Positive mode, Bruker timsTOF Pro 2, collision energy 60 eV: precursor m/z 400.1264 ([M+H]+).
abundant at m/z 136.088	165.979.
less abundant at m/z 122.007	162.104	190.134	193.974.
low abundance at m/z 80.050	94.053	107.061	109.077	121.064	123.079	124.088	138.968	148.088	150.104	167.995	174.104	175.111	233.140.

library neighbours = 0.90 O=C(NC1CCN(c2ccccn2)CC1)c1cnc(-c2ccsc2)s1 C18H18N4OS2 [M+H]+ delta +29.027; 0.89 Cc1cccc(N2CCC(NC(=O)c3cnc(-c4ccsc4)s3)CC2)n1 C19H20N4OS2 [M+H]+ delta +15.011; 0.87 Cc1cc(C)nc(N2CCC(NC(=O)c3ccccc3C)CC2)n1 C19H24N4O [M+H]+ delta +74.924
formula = C19H21N5OS2
precursor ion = C19H22N5OS2+
rdbe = 12
smiles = CCc1cc(N2CCC(NC(=O)c3cnc(-c4ccsc4)s3)CC2)ncn1
